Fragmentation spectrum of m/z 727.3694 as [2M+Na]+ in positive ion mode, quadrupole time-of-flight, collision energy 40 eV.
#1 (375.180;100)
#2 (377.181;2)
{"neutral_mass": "352.1899", "formula": "C20H24N4O2", "precursor_ion": "C40H48N8NaO4+", "fragments": "375.180 C20H24N4NaO2+", "rdbe": "11"}
